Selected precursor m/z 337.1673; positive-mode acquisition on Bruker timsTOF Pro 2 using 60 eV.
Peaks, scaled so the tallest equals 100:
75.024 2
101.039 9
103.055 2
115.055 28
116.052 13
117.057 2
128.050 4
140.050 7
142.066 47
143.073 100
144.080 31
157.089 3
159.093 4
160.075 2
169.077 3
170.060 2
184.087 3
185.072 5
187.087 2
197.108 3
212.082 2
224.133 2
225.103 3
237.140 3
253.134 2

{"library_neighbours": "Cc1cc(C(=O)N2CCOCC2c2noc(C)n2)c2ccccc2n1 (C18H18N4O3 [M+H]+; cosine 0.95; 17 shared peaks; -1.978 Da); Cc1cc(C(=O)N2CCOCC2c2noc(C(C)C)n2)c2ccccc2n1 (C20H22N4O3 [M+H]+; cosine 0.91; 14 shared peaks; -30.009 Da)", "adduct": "[M+H]+", "neutral_mass": "336.1586", "formula": "C19H20N4O2", "rdbe": "12", "smiles": "Cc1cc(C(=O)N2CCCCC2c2noc(C)n2)c2ccccc2n1"}
